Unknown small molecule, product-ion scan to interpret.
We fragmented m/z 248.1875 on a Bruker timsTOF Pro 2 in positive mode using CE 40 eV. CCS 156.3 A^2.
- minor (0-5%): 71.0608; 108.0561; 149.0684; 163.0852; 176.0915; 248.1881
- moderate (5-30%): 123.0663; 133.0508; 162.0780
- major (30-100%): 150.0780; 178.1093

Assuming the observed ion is [M+H]+, M is 248.1875 - 1.0073 = 247.1802 Da.
10 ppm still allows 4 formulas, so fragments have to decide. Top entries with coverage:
C13H21N5 +2.1 ppm, 98%
C12H26ClN3 -5.3 ppm, 1%
C12H25NO4 +7.5 ppm, 8%
C13H21N5 was retained as the molecular formula: +2.1 ppm, RDBE 6, best fragment agreement.
Subformula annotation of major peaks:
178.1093 C8H12N5+, loss of C5H10
163.0852 C7H9N5+, loss of C6H13
162.0780 C7H8N5+, loss of C6H14
150.0780 C6H8N5+, loss of C7H14
133.0508 C6H5N4+, loss of C7H17N
Fragment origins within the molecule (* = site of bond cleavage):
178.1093 *N(CC)c1ncnc2c1cnn2C
150.0780 *N(*)c1ncnc2c1cnn2C
133.0508 *c1ncnc2c1cnn2C
Record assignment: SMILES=CCN(CC(C)(C)C)c1ncnc2c1cnn2C; formula=C13H21N5
